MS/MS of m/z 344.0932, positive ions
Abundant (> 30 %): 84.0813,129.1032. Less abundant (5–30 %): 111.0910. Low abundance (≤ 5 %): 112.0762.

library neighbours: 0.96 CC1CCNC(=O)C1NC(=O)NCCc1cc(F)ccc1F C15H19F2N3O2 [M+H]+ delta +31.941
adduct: [M+H]+
neutral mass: 343.0854
candidate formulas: C15H19Cl2N3O2 (+1.4 ppm), C11H11F6N5O (-2.5 ppm), C11H17N7O2S2 (-7.6 ppm), C22H14FNS (+8.2 ppm), C18H15ClFN3O (-8.3 ppm); 89 CHNOPSFCl formulas within 10 ppm
formula: C15H19Cl2N3O2
diagnostic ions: 84.0813 = tetrahydropyridinium (piperidine type)
rdbe: 7
smiles: CC1CCNC(=O)C1NC(=O)NCCc1cc(Cl)cc(Cl)c1
instrument: Bruker timsTOF Pro 2
collision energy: stepped 20/40/60 eV
ccs: 246.8
